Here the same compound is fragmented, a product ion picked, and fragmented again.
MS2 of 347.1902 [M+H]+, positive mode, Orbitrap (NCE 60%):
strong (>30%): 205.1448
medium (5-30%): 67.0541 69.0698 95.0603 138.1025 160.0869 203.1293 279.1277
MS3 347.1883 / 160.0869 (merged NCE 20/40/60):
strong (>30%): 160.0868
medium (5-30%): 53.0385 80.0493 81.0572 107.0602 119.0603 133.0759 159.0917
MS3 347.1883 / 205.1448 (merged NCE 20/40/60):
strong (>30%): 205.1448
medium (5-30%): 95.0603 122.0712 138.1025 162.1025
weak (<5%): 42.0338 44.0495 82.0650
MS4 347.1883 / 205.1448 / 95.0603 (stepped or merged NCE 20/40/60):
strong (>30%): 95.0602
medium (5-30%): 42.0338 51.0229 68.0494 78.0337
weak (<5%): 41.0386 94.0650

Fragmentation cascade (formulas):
C18H27N4OS+, minus C9H17NOS gives C9H10N3+
C18H27N4OS+, minus C7H10OS gives C11H17N4+, minus C6H10N2 gives C5H7N2+
Question: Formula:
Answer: C18H26N4OS
Question: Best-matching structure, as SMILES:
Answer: Cc1ccc(N2CC3CN(C(=O)CSC4CCCC4)CC3C2)nn1
